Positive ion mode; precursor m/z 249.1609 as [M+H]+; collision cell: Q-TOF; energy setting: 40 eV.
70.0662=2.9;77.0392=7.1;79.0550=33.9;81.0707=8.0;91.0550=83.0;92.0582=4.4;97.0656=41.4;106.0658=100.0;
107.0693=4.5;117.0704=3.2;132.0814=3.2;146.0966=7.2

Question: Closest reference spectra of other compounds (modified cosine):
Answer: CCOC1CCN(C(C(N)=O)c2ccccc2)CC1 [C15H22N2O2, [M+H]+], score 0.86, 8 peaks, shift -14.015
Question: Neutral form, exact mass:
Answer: 248.1525
Question: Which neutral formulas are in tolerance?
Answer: C7H20N8S (+1.9 ppm), C13H25ClO2 (-2.8 ppm), C14H20N2O2 (+4.6 ppm), C9H21ClN6 (+8.1 ppm), C9H18F2N6 (-10.0 ppm); 8 CHNOPSFCl formulas within 10 ppm
Question: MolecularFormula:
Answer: C14H20N2O2
Question: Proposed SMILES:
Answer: CC1CC(NC(=O)C(N)c2ccccc2)CCO1
